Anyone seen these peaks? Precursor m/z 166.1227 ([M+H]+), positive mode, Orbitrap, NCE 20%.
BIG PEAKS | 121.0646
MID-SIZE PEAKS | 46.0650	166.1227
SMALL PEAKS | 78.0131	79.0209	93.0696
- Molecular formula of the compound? C10H15NO
- Annotate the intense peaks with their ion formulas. 121.0646 C8H9O+, 46.0650 C2H8N+
- Superclass/class: Benzene and substituted derivatives / Phenethylamines
- Give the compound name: Hordenine
- SMILES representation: CN(C)CCc1ccc(O)cc1
- Natural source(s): Acacia holosericea, Acacia harpophylla and others
